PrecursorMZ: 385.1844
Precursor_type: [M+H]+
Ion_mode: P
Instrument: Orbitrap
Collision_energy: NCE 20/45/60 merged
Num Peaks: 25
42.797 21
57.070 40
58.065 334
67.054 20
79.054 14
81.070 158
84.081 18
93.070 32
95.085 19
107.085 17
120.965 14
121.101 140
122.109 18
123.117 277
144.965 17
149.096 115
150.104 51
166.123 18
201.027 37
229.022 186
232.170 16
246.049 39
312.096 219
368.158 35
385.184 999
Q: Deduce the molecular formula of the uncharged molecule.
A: C19H33BrN2O
Q: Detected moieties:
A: amide, secondary amine, piperidine
Q: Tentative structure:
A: CC1(C)CC(NC(=O)C23CCC(C)(C2Br)C3(C)C)CC(C)(C)N1
